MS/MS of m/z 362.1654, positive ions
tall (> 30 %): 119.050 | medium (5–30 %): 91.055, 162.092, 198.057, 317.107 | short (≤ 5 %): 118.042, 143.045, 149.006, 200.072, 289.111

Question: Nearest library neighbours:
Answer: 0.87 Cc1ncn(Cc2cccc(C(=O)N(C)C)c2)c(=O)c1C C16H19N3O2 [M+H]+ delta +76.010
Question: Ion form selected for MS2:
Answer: [M+H]+
Question: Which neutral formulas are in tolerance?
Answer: C15H17F2N9 (+1.7 ppm), C17H29ClNO3P (+2.1 ppm), C17H23N5O2S (+2.4 ppm), C11H23ClF3N7O (-6.5 ppm), C16H28Cl2F3N (+8.4 ppm); 67 CHNOPSFCl formulas within 10 ppm
Question: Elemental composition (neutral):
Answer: C17H23N5O2S
Question: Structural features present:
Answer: amide, thioether, benzene ring, morpholine
Question: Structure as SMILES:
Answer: CN(C)C(=O)c1cccc(CSc2nnc(N3CCOCC3)n2C)c1
Question: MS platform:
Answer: Bruker timsTOF Pro 2
Question: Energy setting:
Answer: 40 eV
Question: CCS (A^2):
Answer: 178.8
